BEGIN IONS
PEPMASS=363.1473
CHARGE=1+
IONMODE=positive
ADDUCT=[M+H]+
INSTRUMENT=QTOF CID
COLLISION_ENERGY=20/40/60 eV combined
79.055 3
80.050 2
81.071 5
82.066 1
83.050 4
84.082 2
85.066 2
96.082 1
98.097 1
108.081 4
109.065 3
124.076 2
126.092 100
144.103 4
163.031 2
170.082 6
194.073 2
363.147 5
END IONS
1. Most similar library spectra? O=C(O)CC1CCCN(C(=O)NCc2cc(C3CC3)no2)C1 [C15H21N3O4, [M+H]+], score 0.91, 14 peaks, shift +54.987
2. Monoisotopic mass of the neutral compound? 362.1390
3. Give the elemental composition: C17H19FN4O4
4. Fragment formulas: 126.092 C7H12NO+, 108.081 C7H10N+, 81.071 C6H9+
5. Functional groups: carboxylic acid, urea, benzene ring, piperidine, aryl fluoride
6. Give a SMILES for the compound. O=C(O)CC1CCCN(C(=O)NCc2nc(-c3cccc(F)c3)no2)C1
